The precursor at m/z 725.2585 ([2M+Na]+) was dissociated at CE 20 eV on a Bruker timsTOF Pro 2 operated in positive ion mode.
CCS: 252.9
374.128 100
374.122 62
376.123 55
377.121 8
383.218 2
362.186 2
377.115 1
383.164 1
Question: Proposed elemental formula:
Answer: C17H22ClN3O3
Question: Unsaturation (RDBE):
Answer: 8
